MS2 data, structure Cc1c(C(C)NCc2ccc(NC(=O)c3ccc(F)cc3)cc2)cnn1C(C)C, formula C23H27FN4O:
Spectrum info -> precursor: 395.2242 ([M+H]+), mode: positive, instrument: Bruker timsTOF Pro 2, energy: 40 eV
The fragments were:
MZ;height;ion
83.060;0.09;C4H7N2+
106.066;0.11;
107.049;0.04;C7H7O+
109.076;1.00;C6H9N2+
111.091;0.07;C6H11N2+
123.024;0.52;C7H4FO+
125.108;0.05;C7H13N2+
151.123;0.23;C9H15N2+
153.140;0.03;
228.083;0.24;C14H11FNO+
335.163;0.04;C20H20FN4+
377.210;0.03;C23H26FN4+
Collision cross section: 192.1
